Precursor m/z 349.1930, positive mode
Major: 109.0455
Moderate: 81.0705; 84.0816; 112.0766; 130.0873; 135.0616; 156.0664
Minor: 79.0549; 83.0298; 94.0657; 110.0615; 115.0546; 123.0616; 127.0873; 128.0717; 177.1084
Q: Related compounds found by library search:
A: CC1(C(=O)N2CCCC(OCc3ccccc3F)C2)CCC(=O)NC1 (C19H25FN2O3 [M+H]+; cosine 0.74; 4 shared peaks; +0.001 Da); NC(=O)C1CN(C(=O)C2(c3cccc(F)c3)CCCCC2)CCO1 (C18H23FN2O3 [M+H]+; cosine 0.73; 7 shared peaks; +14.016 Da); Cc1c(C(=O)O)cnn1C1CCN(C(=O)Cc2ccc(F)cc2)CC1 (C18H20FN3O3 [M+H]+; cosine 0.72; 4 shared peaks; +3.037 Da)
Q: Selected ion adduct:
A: [M+H]+
Q: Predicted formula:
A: C19H25FN2O3
Q: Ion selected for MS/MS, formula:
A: C19H26FN2O3+
Q: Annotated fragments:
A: 130.0873 C6H12NO2+; 112.0766 C6H10NO+; 109.0455 C7H6F+
Q: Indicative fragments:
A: 109.0455 = fluorobenzyl; 84.0816 = tetrahydropyridinium (piperidine type)
Q: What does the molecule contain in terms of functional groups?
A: carboxylic acid; urea; benzene ring; piperidine; aryl fluoride
Q: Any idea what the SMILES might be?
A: O=C(O)C1CCN(C(=O)NC(c2cccc(F)c2)C2CCCC2)CC1
Q: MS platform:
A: Bruker timsTOF Pro 2
Q: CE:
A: 40 eV
Q: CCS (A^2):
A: 185.7
